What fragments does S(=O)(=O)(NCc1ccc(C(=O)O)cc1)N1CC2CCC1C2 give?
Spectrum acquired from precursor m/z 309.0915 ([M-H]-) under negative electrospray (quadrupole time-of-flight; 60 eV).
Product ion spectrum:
175.0543: 100 C6H11N2O2S-, 78.9726: 65 HNO2S-, 94.9911: 18 H3N2O2S-, 79.9804: 3 H2NO2S-, 77.9654: 2 NO2S-
Collision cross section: 185.6
